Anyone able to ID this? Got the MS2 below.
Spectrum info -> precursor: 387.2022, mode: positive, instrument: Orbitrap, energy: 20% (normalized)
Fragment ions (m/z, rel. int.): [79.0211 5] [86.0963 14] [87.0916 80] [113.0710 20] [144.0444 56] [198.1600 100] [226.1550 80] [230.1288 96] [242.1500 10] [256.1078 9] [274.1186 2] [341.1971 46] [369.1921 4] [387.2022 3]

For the [M+H]+ case the neutral comes to 387.2022 - 1.0073 = 386.1949 Da.
5 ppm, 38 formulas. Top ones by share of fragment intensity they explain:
C20H26N4O4 -1.2 ppm, 99%
C11H28FN8O4P -1.5 ppm, 99%
C13H23FN10O3 +2.7 ppm, 89%
C13H26N10O2S -3.0 ppm, 96%
Equal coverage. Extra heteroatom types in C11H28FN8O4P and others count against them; C20H26N4O4 stands (-1.2 ppm, RDBE 10).
Here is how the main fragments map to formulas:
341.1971 C19H25N4O2+, loss of formic acid (or H2O + CO) (CH2O2)
230.1288 C13H16N3O+, loss of C7H11NO3
226.1550 C11H20N3O2+, loss of C9H7NO2
198.1600 C10H20N3O+, loss of C10H7NO3
144.0444 C9H6NO+, loss of C11H21N3O3
113.0710 C5H9N2O+, loss of C15H18N2O3
87.0916 C4H11N2+, loss of C16H16N2O4
Substructures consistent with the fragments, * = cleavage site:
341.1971 *C(NC(=O)N1CCN(C(=O)c2cc3ccccc3[nH]2)CC1)C(C)CC
230.1288 *N1CCN(C(=O)c2cc3ccccc3[nH]2)CC1
198.1600 *C(NC(=O)N1CCN(*)CC1)C(C)CC
144.0444 *C(=O)c1cc2ccccc2[nH]1
Candidate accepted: CCC(C)C(NC(=O)N1CCN(C(=O)c2cc3ccccc3[nH]2)CC1)C(=O)O, C20H26N4O4.
